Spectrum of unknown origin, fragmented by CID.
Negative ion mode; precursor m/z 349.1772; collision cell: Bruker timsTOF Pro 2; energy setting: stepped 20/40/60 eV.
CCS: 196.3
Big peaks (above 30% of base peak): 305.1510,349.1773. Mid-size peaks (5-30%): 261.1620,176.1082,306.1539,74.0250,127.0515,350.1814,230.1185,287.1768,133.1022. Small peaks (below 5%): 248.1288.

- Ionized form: [M-H]-
- Formula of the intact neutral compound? C18H26N2O5
- Structure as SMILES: CC(NC(=O)c1ccc(C(C)(C)C)cc1)C(=O)NC(C(=O)O)C(C)O
